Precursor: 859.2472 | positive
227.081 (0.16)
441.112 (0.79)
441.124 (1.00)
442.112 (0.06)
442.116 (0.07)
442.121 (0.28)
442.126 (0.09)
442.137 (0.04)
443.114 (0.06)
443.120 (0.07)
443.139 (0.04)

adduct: [2M+Na]+
neutral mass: 418.1286
formula: C17H21F3N4O3S
instrument: Bruker timsTOF Pro 2
collision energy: 40 eV
ccs: 263.5
